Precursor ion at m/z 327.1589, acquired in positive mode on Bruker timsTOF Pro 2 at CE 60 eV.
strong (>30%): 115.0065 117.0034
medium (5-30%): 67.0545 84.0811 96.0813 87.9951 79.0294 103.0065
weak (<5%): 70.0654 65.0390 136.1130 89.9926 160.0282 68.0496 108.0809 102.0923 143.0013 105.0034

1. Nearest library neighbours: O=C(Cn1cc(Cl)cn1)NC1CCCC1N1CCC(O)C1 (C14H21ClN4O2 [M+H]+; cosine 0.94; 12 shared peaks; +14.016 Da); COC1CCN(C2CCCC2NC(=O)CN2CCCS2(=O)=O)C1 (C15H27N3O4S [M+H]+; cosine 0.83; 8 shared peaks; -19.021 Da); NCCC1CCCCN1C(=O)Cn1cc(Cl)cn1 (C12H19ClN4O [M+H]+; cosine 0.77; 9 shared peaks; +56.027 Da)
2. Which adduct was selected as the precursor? [M+H]+
3. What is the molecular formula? C15H23ClN4O2
4. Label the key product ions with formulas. 115.0065 C4H4ClN2+, 103.0065 C3H4ClN2+, 96.0813 C6H10N+, 84.0811 C5H10N+, 79.0294 C4H3N2+, 70.0654 C4H8N+, 67.0545 C5H7+, 65.0390 C5H5+
5. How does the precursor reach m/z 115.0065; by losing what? C11H20N2O2
6. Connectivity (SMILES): C(C(=O)NC1CCCC1N1CCC(OC)C1)n1cc(Cl)cn1
